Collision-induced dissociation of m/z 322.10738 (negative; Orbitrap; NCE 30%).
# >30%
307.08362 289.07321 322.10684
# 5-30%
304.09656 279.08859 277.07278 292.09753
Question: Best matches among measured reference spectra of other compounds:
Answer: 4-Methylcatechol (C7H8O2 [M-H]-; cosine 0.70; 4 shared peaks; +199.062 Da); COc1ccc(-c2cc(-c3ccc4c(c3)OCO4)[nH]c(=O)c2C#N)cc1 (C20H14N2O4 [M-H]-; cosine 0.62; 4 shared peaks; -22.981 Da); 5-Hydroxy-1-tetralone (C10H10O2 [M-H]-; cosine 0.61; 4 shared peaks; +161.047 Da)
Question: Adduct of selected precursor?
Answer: [M]-
Question: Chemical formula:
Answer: C19H16NO4+
Question: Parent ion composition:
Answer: C19H16NO4-
Question: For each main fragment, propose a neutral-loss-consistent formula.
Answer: 307.08362 C18H13NO4-; 304.09656 C19H14NO3-; 289.07321 C18H11NO3-
Question: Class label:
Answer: Alkaloids and derivatives / Protoberberine alkaloids and derivatives
Question: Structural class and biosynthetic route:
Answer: Alkaloids > Tyrosine alkaloids
Question: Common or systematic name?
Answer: Groenlandicine
Question: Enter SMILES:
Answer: COc1cc2c(cc1O)CC[n+]1cc3c4c(ccc3cc1-2)OCO4
